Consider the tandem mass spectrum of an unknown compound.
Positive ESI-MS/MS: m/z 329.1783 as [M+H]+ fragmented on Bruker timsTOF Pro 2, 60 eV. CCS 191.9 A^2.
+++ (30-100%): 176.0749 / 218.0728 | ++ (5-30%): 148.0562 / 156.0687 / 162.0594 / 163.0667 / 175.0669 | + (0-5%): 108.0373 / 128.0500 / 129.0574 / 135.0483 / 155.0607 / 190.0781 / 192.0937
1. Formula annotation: C18H21FN4O
2. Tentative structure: O=C(NCc1ccc(-n2ccnc2)c(F)c1)NC(C1CC1)C1CC1
